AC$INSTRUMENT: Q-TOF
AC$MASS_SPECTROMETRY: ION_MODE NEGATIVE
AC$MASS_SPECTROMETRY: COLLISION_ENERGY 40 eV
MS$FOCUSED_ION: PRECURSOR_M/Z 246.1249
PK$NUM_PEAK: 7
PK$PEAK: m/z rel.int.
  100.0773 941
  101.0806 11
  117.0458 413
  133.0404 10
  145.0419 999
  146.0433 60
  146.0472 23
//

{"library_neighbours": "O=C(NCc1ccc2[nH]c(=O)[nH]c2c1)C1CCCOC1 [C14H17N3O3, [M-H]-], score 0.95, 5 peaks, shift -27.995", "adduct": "[M-H]-", "candidate_formulas": "C13H17N3O2 (+0.4 ppm), C11H22NO3P (-6.3 ppm), C12H22ClNO2 (-7.0 ppm); 6 CHNOPSFCl formulas within 10 ppm", "formula": "C13H17N3O2", "smiles": "CC(C)(C)C(=O)NCc1ccc2[nH]c(=O)[nH]c2c1"}
